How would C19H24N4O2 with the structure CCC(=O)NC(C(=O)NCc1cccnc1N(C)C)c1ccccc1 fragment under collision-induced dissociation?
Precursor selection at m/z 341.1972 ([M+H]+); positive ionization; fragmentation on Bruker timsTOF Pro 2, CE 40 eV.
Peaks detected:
135.0921 1.000 <C8H11N2+>
92.0501 0.239 <C6H6N+>
106.0658 0.227 <C7H8N+>
123.0923 0.142 <C7H11N2+>
108.0778 0.026
